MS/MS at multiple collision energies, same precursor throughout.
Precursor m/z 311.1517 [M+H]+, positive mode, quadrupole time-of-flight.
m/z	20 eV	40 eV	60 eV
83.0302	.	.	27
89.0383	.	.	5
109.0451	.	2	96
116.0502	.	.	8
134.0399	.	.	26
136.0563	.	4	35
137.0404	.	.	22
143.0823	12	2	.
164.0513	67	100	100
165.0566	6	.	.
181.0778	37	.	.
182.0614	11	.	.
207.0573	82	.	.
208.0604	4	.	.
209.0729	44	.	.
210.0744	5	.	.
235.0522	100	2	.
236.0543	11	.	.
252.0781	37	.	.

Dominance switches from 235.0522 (C11H8FN2O3+) to 164.0513 (C9H7FNO+) across the collision energy range.
{"formula": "C14H19FN4O3", "smiles": "Fc1cc(C(N)=O)cc(NCC(=O)NC(=O)NCCC)c1C"}
